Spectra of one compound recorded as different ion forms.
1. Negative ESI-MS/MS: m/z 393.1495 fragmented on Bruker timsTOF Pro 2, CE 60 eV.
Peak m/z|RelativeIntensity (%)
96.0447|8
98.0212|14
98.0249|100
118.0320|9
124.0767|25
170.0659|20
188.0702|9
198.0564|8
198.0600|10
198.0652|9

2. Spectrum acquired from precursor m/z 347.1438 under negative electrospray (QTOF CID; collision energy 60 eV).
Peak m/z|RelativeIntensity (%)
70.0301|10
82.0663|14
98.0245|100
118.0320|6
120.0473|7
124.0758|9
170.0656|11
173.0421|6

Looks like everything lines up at 348.1513 from 393.1495 as [M+HCOO]-, 348.1511 from 347.1438 as [M-H]- neutral.
- Formula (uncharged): C18H24N2O3S
- Determine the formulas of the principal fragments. from the [M+HCOO]- precursor, 198.0600 C9H12NO2S-; 170.0659 C8H12NOS-; 124.0767 C7H10NO-; 98.0249 C4H4NO2-; 98.0212 C5H6S-
- SMILES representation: COc1ccc(CN2CC(C(=O)NC3CCSCC3)CC2=O)cc1
